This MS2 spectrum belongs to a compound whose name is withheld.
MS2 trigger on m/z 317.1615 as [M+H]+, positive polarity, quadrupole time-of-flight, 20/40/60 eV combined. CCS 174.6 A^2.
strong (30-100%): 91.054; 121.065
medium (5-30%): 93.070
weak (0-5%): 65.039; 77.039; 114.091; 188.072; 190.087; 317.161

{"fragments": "121.065 C8H9O+; 93.070 C7H9+; 91.054 C7H7+; 65.039 C5H5+", "formula": "C16H20N4O3", "smiles": "COc1ccccc1Cn1cc(C(=O)N2CCC(OC)C2)nn1", "name": "1-[(2-methoxyphenyl)methyl]-4-(3-methoxypyrrolidine-1-carbonyl)-1H-1,2,3-triazole"}
